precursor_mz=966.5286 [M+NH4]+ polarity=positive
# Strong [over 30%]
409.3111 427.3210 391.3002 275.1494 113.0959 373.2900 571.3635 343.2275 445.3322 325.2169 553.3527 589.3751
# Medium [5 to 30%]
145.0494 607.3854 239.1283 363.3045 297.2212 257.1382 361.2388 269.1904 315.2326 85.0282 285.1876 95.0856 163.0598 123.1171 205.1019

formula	C46H76O20
fragments	571.3635 C34H51O7+; 445.3322 C28H45O4+; 427.3210 C28H43O3+; 409.3111 C28H41O2+; 113.0959 C7H13O+
smiles	OCC1OC(OC2CC(O)C3(C)C4CCC5(C)C(C(C)C(O)CC(C)=C(C)C)CCC5C4C4OC4C3(O)C2)C(O)C(O)C1OC1OC(CO)C(OC2OC(CO)C(O)C(O)C2O)C(O)C1O
instrument	Orbitrap ID-X
collision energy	20% (normalized)
